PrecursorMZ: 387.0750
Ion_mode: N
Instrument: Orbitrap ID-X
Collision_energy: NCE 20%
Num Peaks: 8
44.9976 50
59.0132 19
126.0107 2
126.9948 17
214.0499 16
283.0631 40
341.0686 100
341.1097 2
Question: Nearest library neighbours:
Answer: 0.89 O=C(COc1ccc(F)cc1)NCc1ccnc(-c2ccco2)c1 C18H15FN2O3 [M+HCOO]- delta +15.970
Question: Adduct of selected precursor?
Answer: [M+HCOO]-
Question: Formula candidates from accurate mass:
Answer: C17H15N2O4P (-0.4 ppm), C18H15ClN2O3 (-0.9 ppm), C10H19ClN4O5S (+1.0 ppm); 50 CHNOPSFCl formulas within 5 ppm
Question: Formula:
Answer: C18H15ClN2O3
Question: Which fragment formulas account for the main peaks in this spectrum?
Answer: 341.0686 C18H14ClN2O3-; 59.0132 C2H3O2-
Question: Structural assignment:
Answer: O=C(COc1ccc(Cl)cc1)NCc1cncc(-c2ccco2)c1
